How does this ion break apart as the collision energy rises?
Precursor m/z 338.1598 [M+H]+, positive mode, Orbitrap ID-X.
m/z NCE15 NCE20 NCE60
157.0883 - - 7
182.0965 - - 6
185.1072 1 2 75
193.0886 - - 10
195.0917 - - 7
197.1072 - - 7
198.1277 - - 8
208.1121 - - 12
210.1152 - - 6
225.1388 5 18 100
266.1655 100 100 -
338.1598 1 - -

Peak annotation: 225.1388 C15H17N2+, 208.1121 C15H14N+, 185.1072 C12H13N2+
Predicted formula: C18H19N5O2
Top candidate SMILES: CCc1cc(N2CCC(n3cc(C(=O)O)nn3)C2)c2ccccc2n1
